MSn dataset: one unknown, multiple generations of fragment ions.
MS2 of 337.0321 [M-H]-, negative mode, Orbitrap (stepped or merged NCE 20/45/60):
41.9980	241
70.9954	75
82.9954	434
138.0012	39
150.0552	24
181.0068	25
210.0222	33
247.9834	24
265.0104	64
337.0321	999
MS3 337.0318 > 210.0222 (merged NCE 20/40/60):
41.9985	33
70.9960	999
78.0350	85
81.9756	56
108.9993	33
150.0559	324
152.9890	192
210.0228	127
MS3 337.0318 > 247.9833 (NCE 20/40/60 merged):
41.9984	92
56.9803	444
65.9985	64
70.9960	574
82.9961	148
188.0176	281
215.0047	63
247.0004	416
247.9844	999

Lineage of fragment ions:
C14H13N2O4S2- -(C5H5NOS)-> C9H8NO3S-
C14H13N2O4S2- -(C3H7NO2)-> C11H6NO2S2-
1. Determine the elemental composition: C14H14N2O4S2
2. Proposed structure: CCOC(=O)c1c(NC(=O)c2cccs2)sc(C(N)=O)c1C
